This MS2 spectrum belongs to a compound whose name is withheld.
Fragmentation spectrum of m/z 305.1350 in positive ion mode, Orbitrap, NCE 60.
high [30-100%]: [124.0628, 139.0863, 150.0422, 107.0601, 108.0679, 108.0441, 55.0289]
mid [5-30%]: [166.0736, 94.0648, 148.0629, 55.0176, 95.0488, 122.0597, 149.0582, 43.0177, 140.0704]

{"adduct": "[M+H]+", "formula": "C13H16N6O3", "smiles": "COc1ccc(NC(C)=O)cc1NC(=O)CCn1cnnn1"}
